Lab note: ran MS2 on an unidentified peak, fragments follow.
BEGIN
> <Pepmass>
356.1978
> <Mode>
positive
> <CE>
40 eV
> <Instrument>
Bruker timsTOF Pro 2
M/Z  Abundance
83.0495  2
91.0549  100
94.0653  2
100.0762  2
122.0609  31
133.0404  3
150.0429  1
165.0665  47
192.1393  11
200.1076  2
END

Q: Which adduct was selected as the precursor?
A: [M+H]+
Q: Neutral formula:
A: C20H25N3O3
Q: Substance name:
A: 1-benzyl-3-[(6-methoxypyridin-3-yl)methyl]-1-[(oxolan-2-yl)methyl]urea
Q: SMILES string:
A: c1ccccc1CN(CC1CCCO1)C(=O)NCc1ccc(OC)nc1
